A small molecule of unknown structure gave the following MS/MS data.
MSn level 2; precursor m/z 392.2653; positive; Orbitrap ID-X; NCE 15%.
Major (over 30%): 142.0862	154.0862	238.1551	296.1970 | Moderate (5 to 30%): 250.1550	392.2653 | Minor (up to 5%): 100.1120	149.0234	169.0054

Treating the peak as [M+H]+ leaves a neutral of 392.2653 - 1.0073 = 391.2580 Da.
Formula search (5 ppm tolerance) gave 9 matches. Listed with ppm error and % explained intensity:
C20H33N5O3 -0.8 ppm, 99%
C14H34N9O2P +1.8 ppm, 86%
C17H34FN5O4 -3.7 ppm, 58%
Going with C20H33N5O3 here - most fragments fit it, -0.8 ppm off, RDBE 7.
Fragment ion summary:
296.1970 C15H26N3O3+, loss of C5H8N2
250.1550 C13H20N3O2+, loss of C7H14N2O
238.1551 C12H20N3O2+, loss of C8H14N2O
154.0862 C8H12NO2+, loss of C12H22N4O
142.0862 C7H12NO2+, loss of C13H22N4O
Best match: C1(=O)CC(CNC(=O)N2CC(C)(CC)C2)C(c2cnn(C)c2C)N1CCOC [C20H33N5O3]
